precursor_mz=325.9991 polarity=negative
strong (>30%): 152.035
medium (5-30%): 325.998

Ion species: [M-H]-. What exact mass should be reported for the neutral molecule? 327.0065. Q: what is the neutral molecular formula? C14H11Cl2NO4. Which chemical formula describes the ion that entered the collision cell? C14H10Cl2NO4-. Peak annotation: 152.035 C7H6NO3-. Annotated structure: O=C(O)c1ccc(NCc2cc(Cl)cc(Cl)c2O)cc1O. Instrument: Orbitrap ID-X. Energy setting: NCE 15%.
